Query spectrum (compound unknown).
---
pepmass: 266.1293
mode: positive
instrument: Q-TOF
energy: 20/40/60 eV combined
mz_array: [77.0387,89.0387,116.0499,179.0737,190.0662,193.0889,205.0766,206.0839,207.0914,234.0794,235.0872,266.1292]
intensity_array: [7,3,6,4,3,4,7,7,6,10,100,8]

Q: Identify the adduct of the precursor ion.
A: [M+H]+
Q: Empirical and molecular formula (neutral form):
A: C16H15N3O
Q: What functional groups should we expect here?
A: amide; aniline nitrogen; nitrile; benzene ring
Q: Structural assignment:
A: CNC(=O)c1ccccc1NCc1ccccc1C#N
